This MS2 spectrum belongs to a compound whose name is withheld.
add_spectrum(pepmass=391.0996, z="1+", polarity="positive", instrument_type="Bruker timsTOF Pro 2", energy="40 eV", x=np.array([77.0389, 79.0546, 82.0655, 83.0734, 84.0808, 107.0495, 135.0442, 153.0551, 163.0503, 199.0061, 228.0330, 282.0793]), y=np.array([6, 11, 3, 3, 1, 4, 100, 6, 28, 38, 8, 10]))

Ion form [M+H]+; neutral M computed as 391.0996 - 1.0073 = 390.0923.
Elemental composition C15H22N2O6S2 (+1.0 ppm, RDBE 6), picked from 183 formulas within 10 ppm.
Assigned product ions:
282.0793 C13H16NO4S+, loss of C2H7NO2S
228.0330 C9H10NO4S+, loss of C6H13NO2S
199.0061 C8H7O4S+, loss of C7H16N2O2S
135.0442 C8H7O2+, loss of C7H16N2O4S2
107.0495 C7H7O+, loss of C8H16N2O5S2
79.0546 C6H7+, loss of C9H16N2O6S2
77.0389 C6H5+, loss of C9H18N2O6S2; phenyl
Explained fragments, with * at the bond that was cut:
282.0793 *C1CCCN(S(=O)(=O)c2ccc(C(=O)O)c(C)c2)C1
199.0061 *S(=O)(=O)c1ccc(C(=O)O)c(C)c1
135.0442 *c1ccc(C(=O)O)c(C)c1
The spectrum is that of 4-{[3-(dimethylsulfamoyl)piperidin-1-yl]sulfonyl}-2-methylbenzoic acid, C15H22N2O6S2, SMILES Cc1cc(S(=O)(=O)N2CCCC(S(=O)(=O)N(C)C)C2)ccc1C(=O)O.
